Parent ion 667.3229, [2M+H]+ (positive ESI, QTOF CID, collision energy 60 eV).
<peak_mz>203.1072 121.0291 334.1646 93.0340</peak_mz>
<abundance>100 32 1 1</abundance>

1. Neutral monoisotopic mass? 333.1576
2. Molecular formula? C18H23NO5
3. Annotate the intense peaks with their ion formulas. 203.1072 C13H15O2+, 121.0291 C7H5O2+
4. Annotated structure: O=C(O)C1COCCN1C(=O)c1cccc(OC2CCCCC2)c1
